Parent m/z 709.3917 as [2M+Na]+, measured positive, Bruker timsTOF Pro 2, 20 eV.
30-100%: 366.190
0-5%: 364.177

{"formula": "C18H25N5O2", "fragments": "366.190 C18H25N5NaO2+"}
